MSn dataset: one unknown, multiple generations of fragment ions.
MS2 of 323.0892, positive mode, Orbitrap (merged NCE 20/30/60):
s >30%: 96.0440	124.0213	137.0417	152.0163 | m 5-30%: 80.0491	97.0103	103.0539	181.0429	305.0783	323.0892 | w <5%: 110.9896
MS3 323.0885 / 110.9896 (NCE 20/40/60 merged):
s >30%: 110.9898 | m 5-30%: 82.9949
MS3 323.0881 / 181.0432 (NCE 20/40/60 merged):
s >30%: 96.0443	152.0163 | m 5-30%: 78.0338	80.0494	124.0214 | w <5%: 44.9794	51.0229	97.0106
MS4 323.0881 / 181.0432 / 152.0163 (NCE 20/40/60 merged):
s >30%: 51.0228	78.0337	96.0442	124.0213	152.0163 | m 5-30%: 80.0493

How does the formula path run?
C15H19N2O2S2+, minus C7H10OS gives C8H9N2OS+, minus CH3N gives C7H6NOS+
1. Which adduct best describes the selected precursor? [M+H]+
2. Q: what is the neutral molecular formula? C15H18N2O2S2
3. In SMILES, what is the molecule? c1(C(=O)NCC(C)(O)Cc2ccsc2)cccnc1SC
